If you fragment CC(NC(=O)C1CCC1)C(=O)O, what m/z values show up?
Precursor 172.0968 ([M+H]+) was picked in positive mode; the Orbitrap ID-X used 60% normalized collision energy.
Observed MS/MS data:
<peaks>
<ion mz="55.0540" intensity="100" ion="C4H7+"/>
<ion mz="44.0493" intensity="14" ion="C2H6N+"/>
<ion mz="53.0383" intensity="4" ion="C4H5+"/>
</peaks>
